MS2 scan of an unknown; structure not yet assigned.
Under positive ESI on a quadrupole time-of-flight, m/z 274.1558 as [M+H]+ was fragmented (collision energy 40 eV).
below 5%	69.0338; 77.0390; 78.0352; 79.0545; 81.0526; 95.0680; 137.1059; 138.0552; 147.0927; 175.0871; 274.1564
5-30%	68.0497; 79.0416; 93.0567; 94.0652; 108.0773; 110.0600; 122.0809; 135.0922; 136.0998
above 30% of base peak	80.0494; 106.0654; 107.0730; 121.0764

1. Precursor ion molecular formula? C15H20N3O2+
2. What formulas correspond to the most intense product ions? 121.0764 C7H9N2+; 107.0730 C7H9N+; 106.0654 C7H8N+
3. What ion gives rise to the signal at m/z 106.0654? C7H8N+
4. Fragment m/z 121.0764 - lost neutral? C8H11NO2
5. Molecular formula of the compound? C15H19N3O2
6. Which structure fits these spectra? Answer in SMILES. CN(C(=O)Cc1c(C)noc1C)C(C)c1ccncc1
